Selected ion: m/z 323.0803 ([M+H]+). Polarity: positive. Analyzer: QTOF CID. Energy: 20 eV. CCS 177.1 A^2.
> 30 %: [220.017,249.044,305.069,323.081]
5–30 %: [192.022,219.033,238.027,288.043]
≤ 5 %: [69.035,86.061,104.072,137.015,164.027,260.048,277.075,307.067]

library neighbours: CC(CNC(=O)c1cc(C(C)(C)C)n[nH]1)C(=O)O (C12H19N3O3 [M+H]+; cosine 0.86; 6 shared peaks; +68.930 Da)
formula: C15H15ClN2O4
groups: carboxylic acid, amide, benzene ring, aryl chloride
name: 3-{2-[2-(4-chlorophenyl)-1,3-oxazol-4-yl]acetamido}-2-methylpropanoic acid
smiles: CC(CNC(=O)Cc1coc(-c2ccc(Cl)cc2)n1)C(=O)O
